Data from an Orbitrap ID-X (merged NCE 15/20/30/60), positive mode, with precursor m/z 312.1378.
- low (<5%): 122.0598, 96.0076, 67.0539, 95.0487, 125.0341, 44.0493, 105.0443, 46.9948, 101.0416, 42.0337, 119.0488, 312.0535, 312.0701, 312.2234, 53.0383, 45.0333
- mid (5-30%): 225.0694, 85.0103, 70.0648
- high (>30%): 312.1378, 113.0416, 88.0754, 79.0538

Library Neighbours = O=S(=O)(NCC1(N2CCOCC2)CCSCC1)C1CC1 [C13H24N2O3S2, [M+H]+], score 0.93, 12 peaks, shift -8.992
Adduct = [M+H]+
Candidate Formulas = C14H21N3O3S (+0.5 ppm), C14H19ClFN5 (-2.5 ppm), C15H14FN7 (+3.4 ppm), C9H16F3N7O2 (-4.0 ppm), C11H19F6NO2 (-4.7 ppm); 17 CHNOPSFCl formulas within 5 ppm
Formula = C14H21N3O3S
Fragments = 225.0694 C10H13N2O2S+, 122.0598 C7H8NO+, 113.0416 C6H9S+, 96.0076 C4H2NO2+, 88.0754 C4H10NO+, 85.0103 C4H5S+, 70.0648 C4H8N+
Neutral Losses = C4H9NO (morpholine) to 225.0694
Groups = amide, tertiary amine, thioether, morpholine
Smiles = O=C(NCC1(N2CCOCC2)CCSCC1)c1ccno1
